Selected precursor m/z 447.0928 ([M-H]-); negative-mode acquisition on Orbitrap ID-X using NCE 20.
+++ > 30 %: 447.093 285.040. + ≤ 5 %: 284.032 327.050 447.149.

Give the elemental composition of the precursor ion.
C21H19O11-
Fragment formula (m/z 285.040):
C15H9O6-
What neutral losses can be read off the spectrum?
C6H10O5 (an anhydrohexose) to 285.040
What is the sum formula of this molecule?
C21H20O11
Biosynthesis-based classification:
Shikimates and Phenylpropanoids; Flavonoids
Which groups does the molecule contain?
phenol, alcohol, glycoside, benzene ring
Connectivity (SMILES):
O=c1c(O)c(-c2ccc(O)cc2)oc2cc(OC3OC(CO)C(O)C(O)C3O)cc(O)c12
